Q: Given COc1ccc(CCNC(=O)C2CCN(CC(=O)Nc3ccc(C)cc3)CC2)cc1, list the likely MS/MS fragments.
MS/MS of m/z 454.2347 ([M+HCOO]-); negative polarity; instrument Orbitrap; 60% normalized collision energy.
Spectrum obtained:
high [above 30% of base peak] at m/z 44.998.
mid [5-30%] at m/z 106.065 139.087.
